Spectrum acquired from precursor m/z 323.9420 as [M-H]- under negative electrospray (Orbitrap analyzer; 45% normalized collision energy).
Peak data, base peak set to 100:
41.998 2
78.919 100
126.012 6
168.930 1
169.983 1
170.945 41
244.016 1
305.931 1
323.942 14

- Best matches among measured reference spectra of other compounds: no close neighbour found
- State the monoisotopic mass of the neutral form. 324.9505
- Suggest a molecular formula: C13H9BrClNO2
- Which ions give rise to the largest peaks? 170.945 C6H4BrO-, 126.012 C6H5ClN-, 78.919 Br-
- Which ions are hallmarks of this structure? 78.919 = bromide, 41.998 = cyanate
- How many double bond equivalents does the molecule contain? 9
- In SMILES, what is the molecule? O=C(Nc1ccc(Cl)cc1)c1cc(Br)ccc1O
- Give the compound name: 5-Bromo-4'-chlorosalicylanilide
